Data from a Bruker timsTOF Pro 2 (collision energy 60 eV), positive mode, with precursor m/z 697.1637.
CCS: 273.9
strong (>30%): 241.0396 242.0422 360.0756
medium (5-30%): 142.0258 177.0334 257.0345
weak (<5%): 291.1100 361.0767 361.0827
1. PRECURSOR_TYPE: [2M+Na]+
2. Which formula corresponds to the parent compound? C18H12FN3O3
3. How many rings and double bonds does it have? 14
4. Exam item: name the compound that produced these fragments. 5-fluoro-3-methyl-N-(4-phenyl-1,2,5-oxadiazol-3-yl)-1-benzofuran-2-carboxamide
5. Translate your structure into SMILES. Cc1c(C(=O)Nc2nonc2-c2ccccc2)oc2ccc(F)cc12
